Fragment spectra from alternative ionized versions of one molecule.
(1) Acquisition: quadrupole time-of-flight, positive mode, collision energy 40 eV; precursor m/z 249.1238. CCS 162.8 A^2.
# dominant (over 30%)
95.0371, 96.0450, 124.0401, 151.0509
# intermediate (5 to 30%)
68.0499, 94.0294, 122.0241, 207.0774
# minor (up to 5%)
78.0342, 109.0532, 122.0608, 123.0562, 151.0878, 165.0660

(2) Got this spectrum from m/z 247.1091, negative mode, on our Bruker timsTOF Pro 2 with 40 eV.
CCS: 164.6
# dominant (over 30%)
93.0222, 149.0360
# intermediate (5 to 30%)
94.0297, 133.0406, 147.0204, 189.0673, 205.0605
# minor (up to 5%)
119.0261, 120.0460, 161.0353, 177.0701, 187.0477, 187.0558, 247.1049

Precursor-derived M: 248.1165 from 249.1238 as [M+H]+, 248.1164 from 247.1091 as [M-H]-.
Q: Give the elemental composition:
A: C13H16N2O3
Q: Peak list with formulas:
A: from the [M+H]+ precursor, 151.0509 C7H7N2O2+, 124.0401 C6H6NO2+, 96.0450 C5H6NO+, 95.0371 C5H5NO+, 94.0294 C5H4NO+
Q: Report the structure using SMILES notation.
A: C=CCOC1CCN(C(=O)c2cncc(O)c2)C1
